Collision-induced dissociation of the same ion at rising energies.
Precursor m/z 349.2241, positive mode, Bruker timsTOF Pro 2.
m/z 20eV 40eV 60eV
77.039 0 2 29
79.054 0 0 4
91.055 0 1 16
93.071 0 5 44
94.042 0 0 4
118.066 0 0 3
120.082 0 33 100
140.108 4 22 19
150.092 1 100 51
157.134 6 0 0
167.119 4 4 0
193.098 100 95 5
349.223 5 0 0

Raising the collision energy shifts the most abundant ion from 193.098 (C10H13N2O2+) to 120.082 (C8H10N+).
ADDUCT: [M+H]+
FORMULA: C18H28N4O3
SMILES: COc1c(C)cnc(CNC(=O)NCCN2CCCCCC2=O)c1C
